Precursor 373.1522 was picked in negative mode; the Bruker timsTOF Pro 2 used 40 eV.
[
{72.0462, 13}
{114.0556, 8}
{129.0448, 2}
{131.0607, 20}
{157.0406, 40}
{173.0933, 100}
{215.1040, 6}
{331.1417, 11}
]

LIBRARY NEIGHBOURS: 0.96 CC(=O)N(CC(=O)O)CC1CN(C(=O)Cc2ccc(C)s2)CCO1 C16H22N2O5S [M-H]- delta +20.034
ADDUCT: [M-H]-
FORMULA: C18H22N4O5
SMILES: CC(=O)N(CC(=O)O)CC1CN(C(=O)Cc2cn3ccccc3n2)CCO1
